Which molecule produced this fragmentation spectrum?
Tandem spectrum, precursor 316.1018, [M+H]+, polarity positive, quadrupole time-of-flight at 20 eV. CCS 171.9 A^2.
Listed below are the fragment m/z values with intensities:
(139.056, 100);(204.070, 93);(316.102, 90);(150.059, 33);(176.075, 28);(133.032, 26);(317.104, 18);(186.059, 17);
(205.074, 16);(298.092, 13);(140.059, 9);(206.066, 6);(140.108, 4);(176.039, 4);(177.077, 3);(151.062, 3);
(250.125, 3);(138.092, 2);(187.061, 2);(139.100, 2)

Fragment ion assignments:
176.075 C7H14NO2S+; 150.059 C5H12NO2S+; 139.056 C8H8FO+
Which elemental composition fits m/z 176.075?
C7H14NO2S+
Loss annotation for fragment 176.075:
C7H5FO2
What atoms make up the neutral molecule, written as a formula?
C14H18FNO4S
What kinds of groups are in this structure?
amide; sulfone; benzene ring; aryl fluoride
Give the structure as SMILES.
C1(CNC(=O)C(C)Oc2cccc(F)c2)CCS(=O)(=O)C1
